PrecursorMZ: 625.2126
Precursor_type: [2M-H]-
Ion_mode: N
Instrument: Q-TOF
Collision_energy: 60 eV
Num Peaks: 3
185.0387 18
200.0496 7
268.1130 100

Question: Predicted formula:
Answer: C13H19N3O4S
Question: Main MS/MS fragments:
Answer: 200.0496 C7H10N3O2S-, 185.0387 C7H9N2O2S-
Question: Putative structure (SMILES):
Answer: CC1CN(S(=O)(=O)c2ccc(N(C)C)nc2)CC1C(=O)O
